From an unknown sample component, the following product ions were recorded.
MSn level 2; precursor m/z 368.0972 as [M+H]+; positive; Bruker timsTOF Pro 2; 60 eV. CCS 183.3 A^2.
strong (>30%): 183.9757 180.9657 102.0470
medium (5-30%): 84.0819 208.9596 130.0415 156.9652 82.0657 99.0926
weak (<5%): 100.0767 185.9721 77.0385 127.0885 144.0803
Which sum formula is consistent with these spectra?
C16H22BrN3O2
Structure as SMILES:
CC(=O)NC(CC(=O)N1CCCC(N)C1)c1ccc(Br)cc1
